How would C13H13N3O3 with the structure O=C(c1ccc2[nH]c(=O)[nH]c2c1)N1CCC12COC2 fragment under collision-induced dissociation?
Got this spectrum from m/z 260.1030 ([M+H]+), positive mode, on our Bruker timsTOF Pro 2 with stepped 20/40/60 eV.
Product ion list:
m/z (Th)	INTENSITY	assignment
78.0343	11.4	C5H4N+
105.0451	77.4	C6H5N2+
133.0402	60.7	C7H5N2O+
147.0556	31.2
159.0565	8.3
160.0509	38.2	C8H6N3O+
161.0355	99.1	C8H5N2O2+
173.0590	5.9
174.0665	9.7	C9H8N3O+
202.0615	72.2	C10H8N3O2+
232.0723	92.3	C11H10N3O3+
260.1034	100.0	C13H14N3O3+
CCS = 159.6
